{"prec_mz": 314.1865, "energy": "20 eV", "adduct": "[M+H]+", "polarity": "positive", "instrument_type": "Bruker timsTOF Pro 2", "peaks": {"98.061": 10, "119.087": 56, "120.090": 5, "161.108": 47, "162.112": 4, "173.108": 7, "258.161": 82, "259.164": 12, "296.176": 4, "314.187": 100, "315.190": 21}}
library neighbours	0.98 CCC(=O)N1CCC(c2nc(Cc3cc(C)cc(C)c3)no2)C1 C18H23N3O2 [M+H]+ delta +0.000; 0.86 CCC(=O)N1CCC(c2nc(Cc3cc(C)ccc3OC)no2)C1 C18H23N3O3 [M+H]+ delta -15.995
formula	C18H23N3O2
precursor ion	C18H24N3O2+
groups	amide, benzene ring, pyrrolidine
smiles	c1(C)ccc(C)cc1Cc1noc(C2CCN(C(=O)CC)C2)n1
